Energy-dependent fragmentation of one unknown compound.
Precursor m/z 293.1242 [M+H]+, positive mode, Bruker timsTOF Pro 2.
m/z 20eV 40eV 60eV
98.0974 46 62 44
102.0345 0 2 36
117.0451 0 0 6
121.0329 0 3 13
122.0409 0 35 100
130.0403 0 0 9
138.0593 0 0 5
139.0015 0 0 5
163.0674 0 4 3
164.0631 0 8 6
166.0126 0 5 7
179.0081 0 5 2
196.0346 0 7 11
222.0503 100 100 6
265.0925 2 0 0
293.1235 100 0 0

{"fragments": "222.0503 C10H9FN3S+, 196.0346 C8H7FN3S+, 98.0974 C6H12N+", "formula": "C14H17FN4S", "smiles": "Fc1ccccc1-c1nnc(SCCN2CCCC2)[nH]1"}
